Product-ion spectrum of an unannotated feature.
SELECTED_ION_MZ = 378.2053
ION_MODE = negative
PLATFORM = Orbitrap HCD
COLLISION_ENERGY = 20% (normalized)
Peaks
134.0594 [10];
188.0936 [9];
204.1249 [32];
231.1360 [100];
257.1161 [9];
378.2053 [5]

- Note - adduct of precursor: [M-H]-
- Elemental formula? C20H25N7O
- What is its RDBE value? 12
- Compound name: 4-{3-ETHYL-[1,2,4]TRIAZOLO[4,3-B]PYRIDAZIN-7-YL}-N-(4-ETHYLPHENYL)PIPERAZINE-1-CARBOXAMIDE
- Annotation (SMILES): CCc1ccc(NC(=O)N2CCN(c3cnn4c(CC)nnc4c3)CC2)cc1
